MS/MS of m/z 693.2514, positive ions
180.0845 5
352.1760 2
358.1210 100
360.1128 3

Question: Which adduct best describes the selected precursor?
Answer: [2M+Na]+
Question: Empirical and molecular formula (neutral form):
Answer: C16H21N3O3S
Question: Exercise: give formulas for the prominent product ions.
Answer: 180.0845 C10H14NS+
Question: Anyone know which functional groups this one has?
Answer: amide, thioether, benzene ring, pyrrolidine
Question: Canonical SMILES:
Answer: Cc1ccc(NC(=O)CSCC(=O)N2CCCC2C(N)=O)cc1
Question: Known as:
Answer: 1-[2-({[(4-methylphenyl)carbamoyl]methyl}sulfanyl)acetyl]pyrrolidine-2-carboxamide
Question: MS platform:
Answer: Bruker timsTOF Pro 2
Question: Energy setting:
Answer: 60 eV
Question: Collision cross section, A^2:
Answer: 248.6
